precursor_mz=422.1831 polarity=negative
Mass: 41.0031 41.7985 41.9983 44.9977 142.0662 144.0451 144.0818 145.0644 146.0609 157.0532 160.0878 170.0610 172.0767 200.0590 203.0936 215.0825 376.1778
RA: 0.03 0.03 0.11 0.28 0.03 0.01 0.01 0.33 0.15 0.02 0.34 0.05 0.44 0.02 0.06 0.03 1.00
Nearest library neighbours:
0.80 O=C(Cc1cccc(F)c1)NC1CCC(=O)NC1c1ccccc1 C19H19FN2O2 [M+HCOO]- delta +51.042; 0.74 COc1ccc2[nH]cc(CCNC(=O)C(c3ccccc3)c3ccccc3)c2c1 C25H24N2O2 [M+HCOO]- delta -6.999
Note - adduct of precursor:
[M+HCOO]-
What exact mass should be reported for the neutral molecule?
377.1852
Formula:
C21H23N5O2
Give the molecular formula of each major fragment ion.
376.1778 C21H22N5O2-; 172.0767 C11H10NO-; 160.0878 C9H10N3-; 146.0609 C9H8NO-; 145.0644 C8H7N3-
Losses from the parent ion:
CH2O2 (formic acid from the adduct) to 376.1778
Peaks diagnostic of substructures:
41.9983 = cyanate
Rings/DBs:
13
Connectivity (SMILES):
c1c(C(=O)NC(C)c2ccc3c(c2)CCC(=O)N3)c(C)nc2c1c(C)nn2C
Instrument:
Orbitrap ID-X, MSn scans merged into one pseudo-MS2
Energy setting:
NCE 15/20/40/60 merged
